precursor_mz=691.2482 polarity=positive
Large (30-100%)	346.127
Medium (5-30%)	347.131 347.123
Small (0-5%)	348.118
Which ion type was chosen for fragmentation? [2M+H]+. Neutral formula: C16H18F3NO4. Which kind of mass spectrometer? Bruker timsTOF Pro 2. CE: 20 eV. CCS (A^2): 234.5.
